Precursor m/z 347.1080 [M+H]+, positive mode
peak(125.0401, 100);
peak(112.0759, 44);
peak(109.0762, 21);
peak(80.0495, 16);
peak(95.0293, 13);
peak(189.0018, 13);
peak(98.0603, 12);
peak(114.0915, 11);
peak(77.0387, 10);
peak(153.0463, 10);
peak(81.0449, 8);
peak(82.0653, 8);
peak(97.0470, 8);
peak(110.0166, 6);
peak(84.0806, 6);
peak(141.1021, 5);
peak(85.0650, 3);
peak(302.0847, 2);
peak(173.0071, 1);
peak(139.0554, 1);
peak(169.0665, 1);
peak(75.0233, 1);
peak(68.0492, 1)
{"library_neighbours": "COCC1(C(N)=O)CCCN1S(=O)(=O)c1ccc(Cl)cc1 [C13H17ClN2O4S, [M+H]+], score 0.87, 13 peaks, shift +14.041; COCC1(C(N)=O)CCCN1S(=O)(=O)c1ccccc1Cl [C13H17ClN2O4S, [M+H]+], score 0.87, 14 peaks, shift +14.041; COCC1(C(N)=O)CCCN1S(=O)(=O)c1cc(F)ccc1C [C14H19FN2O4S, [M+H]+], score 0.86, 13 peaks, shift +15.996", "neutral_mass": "346.0999", "candidate_formulas": "C12H24FO6PS (-2.3 ppm), C14H19FN2O5S (+2.5 ppm), C17H18N2O4S (+5.8 ppm); 95 CHNOPSFCl formulas within 10 ppm", "formula": "C14H19FN2O5S", "fragments": "125.0401 C7H6FO+, 112.0759 C6H10NO+, 109.0762 C6H9N2+", "smiles": "C1CN(S(=O)(=O)c2ccc(F)c(OC)c2)C(COC)(C(N)=O)C1", "instrument": "Bruker timsTOF Pro 2", "collision_energy": "40 eV", "ccs": "173.2"}
